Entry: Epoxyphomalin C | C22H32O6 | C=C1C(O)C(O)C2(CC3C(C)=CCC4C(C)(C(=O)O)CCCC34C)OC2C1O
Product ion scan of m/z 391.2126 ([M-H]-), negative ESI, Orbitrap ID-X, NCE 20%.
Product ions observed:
[391.2107, 100] (C22H31O6-)
[355.1900, 13] (C22H27O4-)
[275.1638, 9] (C17H23O3-)
[373.2003, 7] (C22H29O5-)
[333.1692, 7] (C19H25O5-)
